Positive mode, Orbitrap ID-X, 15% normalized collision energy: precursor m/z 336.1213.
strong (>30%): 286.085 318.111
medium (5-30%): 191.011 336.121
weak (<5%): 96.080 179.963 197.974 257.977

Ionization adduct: [M+H]+. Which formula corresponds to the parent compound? C15H17F4NO3. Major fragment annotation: 318.111 C15H16F4NO2+, 286.085 C14H12F4NO+, 191.011 C8H3F4O+. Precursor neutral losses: H2O (water) to 318.111. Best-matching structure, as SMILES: COCC1(O)CCN(C(=O)c2cc(C(F)(F)F)ccc2F)CC1.
